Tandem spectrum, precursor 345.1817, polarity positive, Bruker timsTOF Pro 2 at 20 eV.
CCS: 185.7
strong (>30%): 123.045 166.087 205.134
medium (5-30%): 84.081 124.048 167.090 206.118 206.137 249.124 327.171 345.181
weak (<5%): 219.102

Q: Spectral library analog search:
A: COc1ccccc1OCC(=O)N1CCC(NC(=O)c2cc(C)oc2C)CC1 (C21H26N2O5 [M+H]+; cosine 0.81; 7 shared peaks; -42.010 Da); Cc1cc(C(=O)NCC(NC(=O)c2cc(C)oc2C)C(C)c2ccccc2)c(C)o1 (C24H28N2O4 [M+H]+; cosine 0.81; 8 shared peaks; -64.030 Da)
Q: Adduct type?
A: [M+H]+
Q: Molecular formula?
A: C19H24N2O4
Q: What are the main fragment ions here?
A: 205.134 C12H17N2O+, 166.087 C9H12NO2+, 123.045 C7H7O2+
Q: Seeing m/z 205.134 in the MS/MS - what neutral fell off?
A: C7H8O3
Q: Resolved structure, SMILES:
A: Cc1cc(C)c(C(=O)NCCN(C(=O)c2oc(C)cc2C)C2CC2)o1
